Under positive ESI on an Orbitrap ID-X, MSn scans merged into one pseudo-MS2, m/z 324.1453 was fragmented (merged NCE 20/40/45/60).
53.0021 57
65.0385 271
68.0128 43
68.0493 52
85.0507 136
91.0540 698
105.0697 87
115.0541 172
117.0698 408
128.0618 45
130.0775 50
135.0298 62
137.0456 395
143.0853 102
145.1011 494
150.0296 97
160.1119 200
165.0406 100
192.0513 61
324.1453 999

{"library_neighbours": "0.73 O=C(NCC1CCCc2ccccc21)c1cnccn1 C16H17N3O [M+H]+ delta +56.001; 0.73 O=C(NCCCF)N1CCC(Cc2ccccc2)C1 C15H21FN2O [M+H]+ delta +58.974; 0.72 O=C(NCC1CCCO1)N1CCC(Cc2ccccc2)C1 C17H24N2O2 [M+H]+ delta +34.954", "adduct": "[M+H]+", "candidate_formulas": "C17H17N5O2 (-0.6 ppm), C9H21N7O4S (+1.4 ppm), C9H19ClFN9O (-1.5 ppm), C11H22ClF4N3O (-2.3 ppm), C14H23F2NO3S (+4.2 ppm); 17 CHNOPSFCl formulas within 5 ppm", "formula": "C17H17N5O2", "smiles": "O=C(c1cc(=O)n2[nH]cnc2n1)N1CCC(Cc2ccccc2)C1"}
